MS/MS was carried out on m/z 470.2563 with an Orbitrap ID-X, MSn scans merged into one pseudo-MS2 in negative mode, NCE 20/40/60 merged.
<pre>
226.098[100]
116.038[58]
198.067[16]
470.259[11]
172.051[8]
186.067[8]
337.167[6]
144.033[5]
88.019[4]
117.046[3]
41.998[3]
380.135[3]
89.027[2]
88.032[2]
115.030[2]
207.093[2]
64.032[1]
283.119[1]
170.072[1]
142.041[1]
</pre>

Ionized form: [M-H]-. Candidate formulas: C28H33N5O2 (+0.3 ppm), C23H36F3N5S (-1.6 ppm), C24H42Cl2F3N (-2.3 ppm); 49 CHNOPSFCl formulas within 5 ppm. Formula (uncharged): C28H33N5O2. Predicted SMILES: c1cccc2c1CC(C)N2C1CCN(C(=O)C2CCCN(C(=O)c3ccc4[nH]ncc4c3)C2)CC1.
